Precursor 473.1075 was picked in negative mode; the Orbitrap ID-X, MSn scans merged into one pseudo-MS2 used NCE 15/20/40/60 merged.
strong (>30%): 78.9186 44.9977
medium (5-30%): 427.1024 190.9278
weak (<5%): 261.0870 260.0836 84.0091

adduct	[M+HCOO]-
formula	C22H25BrN2O2
precursor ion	C23H26BrN2O4-
neutral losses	CH2O2 (formic acid from the adduct) to 427.1024
diagnostic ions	78.9186 = bromide
groups	amide, benzene ring, piperidine, aryl bromide
smiles	Cc1ccccc1CNC(=O)C1(C)CCCN(C(=O)c2ccccc2Br)C1
